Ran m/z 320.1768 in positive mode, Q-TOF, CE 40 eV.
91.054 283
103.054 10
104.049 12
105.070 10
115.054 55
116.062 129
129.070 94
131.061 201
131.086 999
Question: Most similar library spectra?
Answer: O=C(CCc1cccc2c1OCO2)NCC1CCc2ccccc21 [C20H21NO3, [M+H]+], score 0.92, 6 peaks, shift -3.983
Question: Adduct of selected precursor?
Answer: [M+H]+
Question: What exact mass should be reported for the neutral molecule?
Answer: 319.1685
Question: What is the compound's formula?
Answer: C20H21N3O
Question: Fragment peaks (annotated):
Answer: 131.086 C10H11+; 131.061 C8H7N2+; 91.054 C7H7+
Question: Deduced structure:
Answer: Cc1cccc(C2(C(=O)N(C)Cc3nc4ccccc4[nH]3)CC2)c1
